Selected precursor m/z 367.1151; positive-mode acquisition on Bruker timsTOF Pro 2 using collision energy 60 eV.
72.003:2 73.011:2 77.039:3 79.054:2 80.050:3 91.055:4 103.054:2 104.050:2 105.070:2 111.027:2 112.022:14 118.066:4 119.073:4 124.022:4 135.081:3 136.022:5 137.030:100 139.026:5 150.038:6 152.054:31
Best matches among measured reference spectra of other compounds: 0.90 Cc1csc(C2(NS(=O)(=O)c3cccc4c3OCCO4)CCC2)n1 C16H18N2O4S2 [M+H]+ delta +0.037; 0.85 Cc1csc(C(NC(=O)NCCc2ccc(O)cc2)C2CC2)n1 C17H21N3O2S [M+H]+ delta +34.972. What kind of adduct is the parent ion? [M+H]+. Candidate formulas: C17H22N2O3S2 (+1.7 ppm), C9H24ClN4O7P (+1.9 ppm), C13H18N8OS2 (+9.1 ppm), C14H23ClF4O2S (+9.5 ppm); 130 CHNOPSFCl formulas within 10 ppm. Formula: C17H22N2O3S2. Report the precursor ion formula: C17H23N2O3S2+. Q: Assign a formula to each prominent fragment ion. 152.054 C8H10NS+; 150.038 C8H8NS+; 137.030 C7H7NS+; 136.022 C7H6NS+; 135.081 C9H11O+; 124.022 C6H6NS+; 112.022 C5H6NS+; 91.055 C7H7+. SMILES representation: c1(C2(NS(=O)(=O)c3cc(C)c(OC)cc3C)CCC2)nc(C)cs1. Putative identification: 4-methoxy-2,5-dimethyl-N-[1-(4-methyl-1,3-thiazol-2-yl)cyclobutyl]benzene-1-sulfonamide.
